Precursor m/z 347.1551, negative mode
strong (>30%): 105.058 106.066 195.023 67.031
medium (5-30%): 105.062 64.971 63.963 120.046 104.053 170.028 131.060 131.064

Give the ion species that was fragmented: [M-H]-
Formula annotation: C17H24N4O2S
Structure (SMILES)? Cc1c(NCc2nccn2C(C)C)cccc1S(=O)(=O)NC1CC1
Instrument: Bruker timsTOF Pro 2
Collision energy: 60 eV
Collision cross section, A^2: 180.3
